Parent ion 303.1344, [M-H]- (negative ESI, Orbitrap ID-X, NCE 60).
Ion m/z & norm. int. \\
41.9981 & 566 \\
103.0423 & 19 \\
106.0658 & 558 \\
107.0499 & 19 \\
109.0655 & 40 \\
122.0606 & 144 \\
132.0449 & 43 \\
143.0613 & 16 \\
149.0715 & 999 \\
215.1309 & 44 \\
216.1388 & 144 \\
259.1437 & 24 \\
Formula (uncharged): C16H20N2O4
Top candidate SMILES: C1CCC(C(=O)O)CC1C(=O)Nc1ccc(CC(N)=O)cc1
